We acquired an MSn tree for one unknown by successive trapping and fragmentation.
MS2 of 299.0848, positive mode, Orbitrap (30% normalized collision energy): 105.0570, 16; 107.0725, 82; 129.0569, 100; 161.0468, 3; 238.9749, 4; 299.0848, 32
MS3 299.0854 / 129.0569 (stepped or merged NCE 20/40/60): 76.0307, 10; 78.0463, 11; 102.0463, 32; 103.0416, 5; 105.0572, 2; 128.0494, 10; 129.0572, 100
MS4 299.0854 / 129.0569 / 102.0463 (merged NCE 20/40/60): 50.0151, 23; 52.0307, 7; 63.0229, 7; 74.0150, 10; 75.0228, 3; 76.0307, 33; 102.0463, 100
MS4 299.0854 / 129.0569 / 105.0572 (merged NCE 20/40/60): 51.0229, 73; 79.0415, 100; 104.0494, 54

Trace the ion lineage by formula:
C16H15N2O2S+, minus C7H8NO2S gives C9H7N+, minus CHN gives C8H6+
C16H15N2O2S+, minus C7H8NO2S gives C9H7N+, minus C2 gives C7H7N+
Name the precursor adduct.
[M+H]+
MolecularFormula:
C16H14N2O2S
Structure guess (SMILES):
Cc1ccccc1NS(=O)(=O)c1cccc2ncccc12
